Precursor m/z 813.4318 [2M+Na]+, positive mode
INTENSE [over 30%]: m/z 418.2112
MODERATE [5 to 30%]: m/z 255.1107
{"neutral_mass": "395.2209", "formula": "C23H29N3O3", "fragments": "418.2112 C23H29N3NaO3+; 255.1107 C13H16N2NaO2+", "smiles": "CCN(CC)C(=O)C(NC(=O)N(Cc1cccc(O)c1)C1CC1)c1ccccc1", "instrument": "Bruker timsTOF Pro 2", "collision_energy": "stepped 20/40/60 eV", "ccs": "278.1"}
